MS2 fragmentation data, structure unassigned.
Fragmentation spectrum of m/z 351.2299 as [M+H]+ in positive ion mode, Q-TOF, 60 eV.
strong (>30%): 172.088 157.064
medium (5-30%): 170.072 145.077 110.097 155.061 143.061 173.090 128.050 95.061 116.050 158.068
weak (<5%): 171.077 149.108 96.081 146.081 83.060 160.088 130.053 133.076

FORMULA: C20H26N6
SMILES: Cc1cccc2ncnc(NCC3CCCN(C)C3c3ccnn3C)c12
